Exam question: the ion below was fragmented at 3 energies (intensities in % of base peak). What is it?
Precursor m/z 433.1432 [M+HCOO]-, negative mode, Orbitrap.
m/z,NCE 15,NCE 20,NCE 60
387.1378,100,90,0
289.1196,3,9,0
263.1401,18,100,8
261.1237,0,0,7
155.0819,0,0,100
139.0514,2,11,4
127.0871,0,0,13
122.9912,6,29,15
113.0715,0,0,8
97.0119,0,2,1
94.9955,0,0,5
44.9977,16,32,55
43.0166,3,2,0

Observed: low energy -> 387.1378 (C20H23N2O4S-) base peak; high energy -> 155.0819 (C7H11N2O2-) base peak.
Fragments: 387.1378 C20H23N2O4S-; 263.1401 C14H19N2O3-; 155.0819 C7H11N2O2-; 139.0514 C6H7N2O2-; 127.0871 C6H11N2O-; 122.9912 C6H3OS-
Formula: C20H24N2O4S
Smiles: COc1ccc(C(O)CNC(=O)C2CCCN2C(=O)Cc2cccs2)cc1
